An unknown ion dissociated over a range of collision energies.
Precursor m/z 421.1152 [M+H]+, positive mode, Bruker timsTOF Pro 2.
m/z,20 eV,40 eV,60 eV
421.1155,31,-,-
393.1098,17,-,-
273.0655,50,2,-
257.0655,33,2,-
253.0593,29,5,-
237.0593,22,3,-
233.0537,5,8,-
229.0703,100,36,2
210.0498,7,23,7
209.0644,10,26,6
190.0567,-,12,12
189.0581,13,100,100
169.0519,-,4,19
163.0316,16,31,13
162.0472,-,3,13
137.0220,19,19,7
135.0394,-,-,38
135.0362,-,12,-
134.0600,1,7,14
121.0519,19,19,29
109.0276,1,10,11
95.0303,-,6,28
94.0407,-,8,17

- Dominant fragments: 273.0655 C12H9F4N2O+; 253.0593 C12H8F3N2O+; 190.0567 C7H7F3N3+; 163.0316 C8H4FN2O+; 135.0394 C4H3N6+; 109.0276 C4H4F3+
- What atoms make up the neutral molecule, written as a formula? C17H12F4N8O
- What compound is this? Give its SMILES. o1nc(-c2ccc(F)cc2)nc1C1(C(F)(F)F)CCN(c2nccn3nnnc23)C1
